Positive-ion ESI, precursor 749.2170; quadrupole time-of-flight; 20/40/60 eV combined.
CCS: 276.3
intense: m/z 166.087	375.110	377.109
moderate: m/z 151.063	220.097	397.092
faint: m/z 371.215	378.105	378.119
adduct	[2M+H]+
formula	C19H19ClN2O4
fragments	375.110 C19H20ClN2O4+; 220.097 C12H14NO3+; 166.087 C9H12NO2+
smiles	COc1ccc(N2CC(C(=O)Nc3ccc(Cl)cc3)CC2=O)c(OC)c1
